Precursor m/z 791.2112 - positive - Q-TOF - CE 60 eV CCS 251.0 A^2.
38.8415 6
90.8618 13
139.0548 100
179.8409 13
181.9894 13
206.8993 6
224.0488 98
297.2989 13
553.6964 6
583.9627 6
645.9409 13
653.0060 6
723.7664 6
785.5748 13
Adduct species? [2M+Na]+. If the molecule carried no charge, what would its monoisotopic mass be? 384.1097. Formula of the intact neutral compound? C18H16F4N2O3. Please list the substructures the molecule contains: amide; benzene ring; pyridine; trifluoromethyl; aryl fluoride. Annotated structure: O=C(NC1CCCOc2ccc(F)cc21)c1ccc(OCC(F)(F)F)nc1.
